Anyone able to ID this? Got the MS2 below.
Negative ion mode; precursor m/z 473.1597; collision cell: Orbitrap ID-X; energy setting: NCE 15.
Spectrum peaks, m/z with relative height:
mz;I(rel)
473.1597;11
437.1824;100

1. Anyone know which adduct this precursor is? [M+Cl]-
2. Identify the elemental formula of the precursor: C23H26ClN4O5-
3. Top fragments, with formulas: 437.1824 C23H25N4O5-
4. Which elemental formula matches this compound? C23H26N4O5
5. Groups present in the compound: amide, methoxy, benzene ring
6. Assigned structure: CCNC(=O)CCc1nc2ccccc2n(CC(=O)Nc2cc(OC)cc(OC)c2)c1=O
7. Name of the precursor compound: 3-(4-{[(3,5-DIMETHOXYPHENYL)CARBAMOYL]METHYL}-3-OXO-3,4-DIHYDROQUINOXALIN-2-YL)-N-ETHYLPROPANAMIDE
